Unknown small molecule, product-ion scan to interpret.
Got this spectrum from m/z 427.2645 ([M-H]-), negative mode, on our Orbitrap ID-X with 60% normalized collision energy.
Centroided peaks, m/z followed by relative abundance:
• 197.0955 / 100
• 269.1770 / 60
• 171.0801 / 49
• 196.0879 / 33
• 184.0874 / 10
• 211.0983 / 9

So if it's [M-H]-, the molecule itself is 427.2645 + 1.0073 = 428.2718 Da.
Taking C23H36N6S from the 34 candidates at 5 ppm (-1.0 ppm error, RDBE 9).
What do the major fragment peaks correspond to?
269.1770 C16H21N4-, loss of C7H14N2S
197.0955 C12H11N3-, loss of C11H24N3S
196.0879 C12H10N3-, loss of C11H25N3S
184.0874 C11H10N3-, loss of C12H25N3S
171.0801 C10H9N3-, loss of C13H26N3S
Structural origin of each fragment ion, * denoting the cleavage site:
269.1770 *Nc1ccc2nc(N3CCN(CC)CC3)cc(C)c2c1
Hit: D-I03, C23H36N6S, CCN(CC)CCNC(=S)Nc1ccc2nc(N3CCN(CC)CC3)cc(C)c2c1
Ontology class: Piperazines
